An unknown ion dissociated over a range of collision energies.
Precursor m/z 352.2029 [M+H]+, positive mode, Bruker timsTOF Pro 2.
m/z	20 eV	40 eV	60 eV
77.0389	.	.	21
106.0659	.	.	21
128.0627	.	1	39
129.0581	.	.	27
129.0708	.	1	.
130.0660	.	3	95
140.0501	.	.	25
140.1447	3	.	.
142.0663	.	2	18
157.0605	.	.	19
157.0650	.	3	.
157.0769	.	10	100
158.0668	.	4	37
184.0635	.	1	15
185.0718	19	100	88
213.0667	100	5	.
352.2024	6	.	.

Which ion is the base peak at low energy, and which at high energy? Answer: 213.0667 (C12H9N2O2+) and 157.0769 (C10H9N2+), respectively.
Fragments	213.0667 C12H9N2O2+, 185.0718 C11H9N2O+, 184.0635 C11H8N2O+, 157.0769 C10H9N2+, 77.0389 C6H5+
Formula	C21H25N3O2
Smiles	O=C(Cn1nc(-c2ccccc2)ccc1=O)NCCC1CC2CCC1C2
